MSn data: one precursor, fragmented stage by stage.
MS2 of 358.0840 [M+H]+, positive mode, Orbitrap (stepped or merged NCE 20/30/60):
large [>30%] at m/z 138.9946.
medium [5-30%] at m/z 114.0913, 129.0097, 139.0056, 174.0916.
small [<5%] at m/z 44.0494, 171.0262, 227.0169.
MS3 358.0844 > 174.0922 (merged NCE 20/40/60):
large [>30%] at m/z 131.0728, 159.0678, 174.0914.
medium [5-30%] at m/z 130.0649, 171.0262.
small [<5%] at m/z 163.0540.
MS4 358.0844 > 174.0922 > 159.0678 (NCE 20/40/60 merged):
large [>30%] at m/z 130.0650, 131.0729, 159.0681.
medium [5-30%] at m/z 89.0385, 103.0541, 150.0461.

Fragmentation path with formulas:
C19H17ClNO4+ -(C8H5ClO3)-> C11H12NO+ -(CH3)-> C10H9NO+
Neutral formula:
C19H16ClNO4
Chemical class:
Indoles and derivatives / Benzoylindoles
Biosynthetic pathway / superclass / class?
Alkaloids; Tryptophan alkaloids
Structure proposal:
C(=O)(O)Cc1c(C)n(C(=O)c2ccc(Cl)cc2)c2ccc(OC)cc12
Q: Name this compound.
indomethacin
